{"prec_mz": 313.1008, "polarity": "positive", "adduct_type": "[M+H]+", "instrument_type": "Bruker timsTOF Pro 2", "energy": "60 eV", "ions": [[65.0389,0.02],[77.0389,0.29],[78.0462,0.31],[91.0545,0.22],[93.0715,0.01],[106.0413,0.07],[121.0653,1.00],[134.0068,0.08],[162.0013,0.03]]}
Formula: C17H16N2O2S
Smiles: COc1ccc(CN(C)C(=O)c2ccc3ncsc3c2)cc1
